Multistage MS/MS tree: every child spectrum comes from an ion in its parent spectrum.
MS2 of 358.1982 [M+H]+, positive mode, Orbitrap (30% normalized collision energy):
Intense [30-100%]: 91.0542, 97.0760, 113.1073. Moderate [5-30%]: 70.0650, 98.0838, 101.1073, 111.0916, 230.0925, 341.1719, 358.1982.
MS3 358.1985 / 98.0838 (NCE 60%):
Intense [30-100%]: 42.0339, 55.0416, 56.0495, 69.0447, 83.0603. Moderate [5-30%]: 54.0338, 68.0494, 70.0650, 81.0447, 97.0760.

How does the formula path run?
C17H24N7O2+, minus C12H14N5O2 gives C5H10N2+
1. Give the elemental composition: C17H23N7O2
2. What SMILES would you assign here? CN1CCN(CC(=O)Nc2c(C(N)=O)nnn2Cc2ccccc2)CC1
